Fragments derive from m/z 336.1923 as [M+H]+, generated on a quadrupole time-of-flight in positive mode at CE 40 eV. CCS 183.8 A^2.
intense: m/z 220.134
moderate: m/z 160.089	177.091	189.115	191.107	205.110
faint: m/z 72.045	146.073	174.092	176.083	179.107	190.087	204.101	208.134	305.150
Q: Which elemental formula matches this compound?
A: C17H25N3O4
Q: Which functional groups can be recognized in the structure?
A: amide, imide, methoxy, tertiary amine, urea, benzene ring
Q: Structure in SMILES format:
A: CNC(=O)NC(=O)CCN1CCc2cc(OC)c(OC)cc2CC1
